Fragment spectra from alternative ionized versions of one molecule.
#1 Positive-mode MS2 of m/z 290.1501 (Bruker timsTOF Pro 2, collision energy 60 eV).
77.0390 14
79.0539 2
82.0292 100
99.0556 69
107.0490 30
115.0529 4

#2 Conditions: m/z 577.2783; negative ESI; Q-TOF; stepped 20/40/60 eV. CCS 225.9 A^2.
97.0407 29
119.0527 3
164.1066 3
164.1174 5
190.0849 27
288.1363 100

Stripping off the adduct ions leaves 289.1428 from 290.1501 as [M+H]+, 289.1428 from 577.2783 as [2M-H]-.
1. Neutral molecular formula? C15H19N3O3
2. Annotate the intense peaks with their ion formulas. from the [2M-H]- precursor, 288.1363 C15H18N3O3-, 164.1066 C10H14NO-, 97.0407 C4H5N2O-
3. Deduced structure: Cc1cc(NC(=O)NC(C)CCc2ccc(O)cc2)on1
